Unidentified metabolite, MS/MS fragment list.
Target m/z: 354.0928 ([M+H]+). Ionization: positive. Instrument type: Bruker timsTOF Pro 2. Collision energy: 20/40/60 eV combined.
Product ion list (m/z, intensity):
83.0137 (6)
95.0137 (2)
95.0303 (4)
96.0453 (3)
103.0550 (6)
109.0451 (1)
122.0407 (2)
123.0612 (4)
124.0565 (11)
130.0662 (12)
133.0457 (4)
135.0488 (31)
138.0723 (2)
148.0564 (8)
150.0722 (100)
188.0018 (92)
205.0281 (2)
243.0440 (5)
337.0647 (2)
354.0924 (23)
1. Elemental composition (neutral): C15H16FN3O4S
2. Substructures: amide, aniline nitrogen, sulfonamide, benzene ring, furan, aryl fluoride
3. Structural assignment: CNS(=O)(=O)c1cc(C(=O)N2CC(Nc3ccc(F)cc3)C2)co1
